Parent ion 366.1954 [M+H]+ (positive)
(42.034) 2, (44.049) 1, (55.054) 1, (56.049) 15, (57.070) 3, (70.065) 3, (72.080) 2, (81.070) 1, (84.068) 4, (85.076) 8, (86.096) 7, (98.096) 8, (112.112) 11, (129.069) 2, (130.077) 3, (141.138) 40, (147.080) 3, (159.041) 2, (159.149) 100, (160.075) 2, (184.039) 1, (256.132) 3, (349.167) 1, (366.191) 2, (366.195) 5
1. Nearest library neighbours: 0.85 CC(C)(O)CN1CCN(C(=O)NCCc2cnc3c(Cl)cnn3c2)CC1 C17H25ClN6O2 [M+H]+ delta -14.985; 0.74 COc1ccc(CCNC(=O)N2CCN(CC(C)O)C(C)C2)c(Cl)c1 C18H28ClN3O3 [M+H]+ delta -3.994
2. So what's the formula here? C19H28ClN3O2
3. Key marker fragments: 57.070 = butyl cation
4. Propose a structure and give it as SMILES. CC(C)(O)CN1CCN(C(=O)NC2CC(c3ccc(Cl)cc3)C2)CC1
5. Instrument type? Orbitrap ID-X
6. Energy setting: merged NCE 15/20/30/60
